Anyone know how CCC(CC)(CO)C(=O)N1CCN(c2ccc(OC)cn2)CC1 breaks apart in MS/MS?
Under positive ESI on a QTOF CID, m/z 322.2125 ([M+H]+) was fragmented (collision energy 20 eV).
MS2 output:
<masses>194.1296 322.2134 101.0968 151.0872 83.0862</masses>
<heights>1.000 0.160 0.066 0.059 0.027</heights>
<annotation>"C10H16N3O+" "C17H28N3O3+" "C6H13O+" "C8H11N2O+" "C6H11+"</annotation>
CCS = 173.3
